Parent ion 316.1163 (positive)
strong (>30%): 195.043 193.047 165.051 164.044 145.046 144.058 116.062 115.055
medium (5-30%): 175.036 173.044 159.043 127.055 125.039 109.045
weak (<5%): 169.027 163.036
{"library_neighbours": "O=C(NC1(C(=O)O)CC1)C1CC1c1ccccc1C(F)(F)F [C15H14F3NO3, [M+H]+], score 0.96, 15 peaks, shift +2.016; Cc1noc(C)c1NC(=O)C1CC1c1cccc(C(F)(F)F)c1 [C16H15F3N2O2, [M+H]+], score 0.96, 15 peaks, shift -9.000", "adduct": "[M+H]+", "candidate_formulas": "C10H22NO8P (+2.3 ppm), C15H16F3NO3 (+2.5 ppm), C12H21Cl2F2N3 (+3.1 ppm); 48 CHNOPSFCl formulas within 10 ppm", "formula": "C15H16F3NO3", "fragments": "195.043 C11H6F3+; 165.051 C10H7F2+; 159.043 C8H6F3+; 127.055 C10H7+; 116.062 C9H8+", "groups": "carboxylic acid, amide, benzene ring, trifluoromethyl", "smiles": "CC(C(=O)O)N(C)C(=O)C1CC1c1ccccc1C(F)(F)F", "name": "2-(N-methyl-1-{2-[2-(trifluoromethyl)phenyl]cyclopropyl}formamido)propanoic acid", "instrument": "Bruker timsTOF Pro 2", "collision_energy": "60 eV", "ccs": "164.1"}
